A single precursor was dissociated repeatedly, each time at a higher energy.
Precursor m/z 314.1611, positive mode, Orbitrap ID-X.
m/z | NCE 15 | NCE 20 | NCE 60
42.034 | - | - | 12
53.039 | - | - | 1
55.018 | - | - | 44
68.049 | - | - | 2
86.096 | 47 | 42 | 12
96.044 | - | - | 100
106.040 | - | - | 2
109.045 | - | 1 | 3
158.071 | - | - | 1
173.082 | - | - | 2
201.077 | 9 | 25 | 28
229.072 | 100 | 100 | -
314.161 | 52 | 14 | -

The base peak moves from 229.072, C11H9N4O2+, at the lowest energy to 96.044, C5H6NO+, at the highest.
1. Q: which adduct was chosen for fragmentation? [M+H]+
2. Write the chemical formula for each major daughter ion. 229.072 C11H9N4O2+, 201.077 C10H9N4O+, 96.044 C5H6NO+, 86.096 C5H12N+, 55.018 C3H3O+, 42.034 C2H4N+
3. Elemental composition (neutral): C16H19N5O2
4. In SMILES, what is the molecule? Cc1nc(-c2ncccn2)[nH]c(=O)c1CC(=O)N1CCC(C)C1
